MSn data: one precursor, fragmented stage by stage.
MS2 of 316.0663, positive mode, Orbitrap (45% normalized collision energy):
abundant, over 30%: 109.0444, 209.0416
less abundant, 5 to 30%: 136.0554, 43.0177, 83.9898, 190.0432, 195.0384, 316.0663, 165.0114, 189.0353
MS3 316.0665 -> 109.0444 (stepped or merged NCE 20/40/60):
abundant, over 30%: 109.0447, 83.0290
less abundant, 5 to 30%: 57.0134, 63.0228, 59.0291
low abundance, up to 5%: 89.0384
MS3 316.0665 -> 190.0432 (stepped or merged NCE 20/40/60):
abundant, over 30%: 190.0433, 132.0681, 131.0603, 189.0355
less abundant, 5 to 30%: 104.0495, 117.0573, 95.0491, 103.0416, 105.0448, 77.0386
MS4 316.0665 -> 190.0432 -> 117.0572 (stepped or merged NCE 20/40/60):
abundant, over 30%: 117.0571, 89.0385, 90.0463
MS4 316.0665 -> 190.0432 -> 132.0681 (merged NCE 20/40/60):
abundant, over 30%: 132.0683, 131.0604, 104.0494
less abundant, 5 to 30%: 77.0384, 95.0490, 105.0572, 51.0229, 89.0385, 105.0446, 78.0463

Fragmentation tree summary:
C14H11FN5OS+ -(C7H5N5OS)-> C7H6F+
ADDUCT	[M+H]+
FORMULA	C14H10FN5OS
SMILES	Cc1oncc1-c1nn2c(Cc3ccccc3F)nnc2s1
